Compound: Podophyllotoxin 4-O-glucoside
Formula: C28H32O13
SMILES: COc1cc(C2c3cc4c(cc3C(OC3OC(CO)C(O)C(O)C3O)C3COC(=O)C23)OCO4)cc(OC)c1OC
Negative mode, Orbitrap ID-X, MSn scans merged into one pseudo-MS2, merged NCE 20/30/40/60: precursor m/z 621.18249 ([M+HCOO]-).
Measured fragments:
strong (>30%): 55.01873 59.01350 71.01355 85.02927 89.02411 99.00851 101.02414 113.02421 161.04532 395.11147 575.17534
medium (5-30%): 73.02920
